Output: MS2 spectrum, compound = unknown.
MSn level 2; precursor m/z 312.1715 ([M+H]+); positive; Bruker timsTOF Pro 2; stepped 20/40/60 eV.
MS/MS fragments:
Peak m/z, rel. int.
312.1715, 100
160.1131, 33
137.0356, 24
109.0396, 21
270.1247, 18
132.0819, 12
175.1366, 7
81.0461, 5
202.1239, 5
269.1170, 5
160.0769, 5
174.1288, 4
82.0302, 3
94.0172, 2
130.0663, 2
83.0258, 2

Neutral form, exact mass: 311.1634. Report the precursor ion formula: C18H22N3O2+. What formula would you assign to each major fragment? 270.1247 C15H16N3O2+, 202.1239 C13H16NO+, 175.1366 C12H17N+, 160.1131 C11H14N+, 137.0356 C6H5N2O2+, 132.0819 C9H10N+, 109.0396 C5H5N2O+, 81.0461 C4H5N2+. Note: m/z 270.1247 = C15H16N3O2+. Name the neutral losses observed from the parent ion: C3H6 (propene) to 270.1247. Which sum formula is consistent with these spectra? C18H21N3O2. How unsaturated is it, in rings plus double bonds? 10. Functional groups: amide; methoxy; benzene ring. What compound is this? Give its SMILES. n1nc(OC)ccc1C(=O)N1CCCc2cc(C(C)C)ccc21. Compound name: 1-(6-methoxypyridazine-3-carbonyl)-6-(propan-2-yl)-1,2,3,4-tetrahydroquinoline.
